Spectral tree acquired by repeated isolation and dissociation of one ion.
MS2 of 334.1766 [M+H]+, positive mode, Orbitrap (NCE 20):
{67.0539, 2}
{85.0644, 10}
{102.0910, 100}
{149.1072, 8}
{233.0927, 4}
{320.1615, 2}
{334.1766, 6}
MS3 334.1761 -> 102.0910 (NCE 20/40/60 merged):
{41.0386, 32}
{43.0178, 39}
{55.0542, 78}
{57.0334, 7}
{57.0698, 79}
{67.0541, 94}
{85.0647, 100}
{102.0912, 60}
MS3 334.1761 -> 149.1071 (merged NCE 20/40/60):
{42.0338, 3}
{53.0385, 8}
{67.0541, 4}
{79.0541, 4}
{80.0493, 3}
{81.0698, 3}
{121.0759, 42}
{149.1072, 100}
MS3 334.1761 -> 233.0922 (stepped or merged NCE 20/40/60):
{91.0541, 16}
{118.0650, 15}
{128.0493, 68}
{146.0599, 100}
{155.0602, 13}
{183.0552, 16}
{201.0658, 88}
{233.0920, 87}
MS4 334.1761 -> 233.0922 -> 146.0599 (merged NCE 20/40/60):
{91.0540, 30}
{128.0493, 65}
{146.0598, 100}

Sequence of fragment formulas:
C17H24N3O4+ -(C12H12N2O3)-> C5H12NO+
C17H24N3O4+ -(C8H11NO4)-> C9H13N2+
C17H24N3O4+ -(C5H11NO)-> C12H13N2O3+ -(C3H5NO2)-> C9H8NO+
1. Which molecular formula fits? C17H23N3O4
2. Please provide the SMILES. COC(=O)N1CCc2ccc(NC(=O)NC3CCOCC3)cc2C1
